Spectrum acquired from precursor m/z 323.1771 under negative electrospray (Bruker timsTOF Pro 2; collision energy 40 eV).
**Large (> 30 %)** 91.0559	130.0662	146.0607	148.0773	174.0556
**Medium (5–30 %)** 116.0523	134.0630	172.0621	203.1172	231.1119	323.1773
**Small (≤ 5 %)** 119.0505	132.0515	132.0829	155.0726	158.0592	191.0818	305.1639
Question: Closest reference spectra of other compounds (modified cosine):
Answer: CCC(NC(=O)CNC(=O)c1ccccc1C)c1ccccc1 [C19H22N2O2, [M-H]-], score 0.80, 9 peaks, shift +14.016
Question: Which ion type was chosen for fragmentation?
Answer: [M-H]-
Question: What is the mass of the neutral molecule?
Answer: 324.1838
Question: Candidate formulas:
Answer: C11H26FN6O2P (+1.5 ppm), C20H24N2O2 (+1.8 ppm), C15H24F4N2O (+5.9 ppm), C18H23F3N2 (+9.4 ppm); 26 CHNOPSFCl formulas within 10 ppm
Question: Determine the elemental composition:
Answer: C20H24N2O2
Question: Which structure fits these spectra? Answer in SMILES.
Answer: Cc1cccc(C(=O)NCC(=O)NC(C)CCc2ccccc2)c1
Question: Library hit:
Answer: 2-[(3-methylphenyl)formamido]-N-(4-phenylbutan-2-yl)acetamide
